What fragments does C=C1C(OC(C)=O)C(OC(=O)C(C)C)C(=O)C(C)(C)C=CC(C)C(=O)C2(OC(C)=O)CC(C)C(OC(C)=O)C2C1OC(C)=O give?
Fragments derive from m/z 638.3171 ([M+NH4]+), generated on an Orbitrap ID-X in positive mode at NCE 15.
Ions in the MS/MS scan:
265.1593/59%|283.1702/85%|293.1546/45%|301.1808/19%|311.1651/100%|325.1806/21%|329.1754/20%|335.1509/13%|343.1909/35%|371.1859/33%
381.2074/40%|385.2029/13%|431.2077/13% "C24H31O7+"|441.2279/24% "C26H33O6+"|501.2493/66% "C28H37O8+"|561.2708/20% "C30H41O10+"
